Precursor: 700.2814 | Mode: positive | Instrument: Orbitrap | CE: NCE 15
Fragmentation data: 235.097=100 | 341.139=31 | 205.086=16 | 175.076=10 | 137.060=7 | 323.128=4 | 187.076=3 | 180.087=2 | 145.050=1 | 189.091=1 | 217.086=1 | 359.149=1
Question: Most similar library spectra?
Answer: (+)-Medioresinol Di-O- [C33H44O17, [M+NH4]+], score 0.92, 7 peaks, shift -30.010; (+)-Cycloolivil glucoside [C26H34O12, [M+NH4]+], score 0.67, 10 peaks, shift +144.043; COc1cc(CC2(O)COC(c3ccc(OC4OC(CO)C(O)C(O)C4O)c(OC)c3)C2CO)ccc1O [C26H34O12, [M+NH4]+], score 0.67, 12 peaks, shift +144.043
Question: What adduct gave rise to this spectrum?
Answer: [M+NH4]+
Question: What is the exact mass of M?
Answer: 682.2473
Question: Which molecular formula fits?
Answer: C32H42O16
Question: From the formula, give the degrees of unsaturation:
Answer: 12
Question: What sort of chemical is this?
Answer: Lignans, neolignans and related compounds / Lignan glycosides
Question: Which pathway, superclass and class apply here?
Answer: Shikimates and Phenylpropanoids / Lignans / Furofuranoid lignans
Question: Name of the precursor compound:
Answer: Pinoresinol diglucoside
Question: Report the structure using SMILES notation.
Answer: C1OC(c2ccc(OC3OC(CO)C(O)C(O)C3O)c(OC)c2)C2COC(c3ccc(OC4OC(CO)C(O)C(O)C4O)c(OC)c3)C12
Question: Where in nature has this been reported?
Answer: Eucommia ulmoides, Sedum sarmentosum, Eleutherococcus senticosus
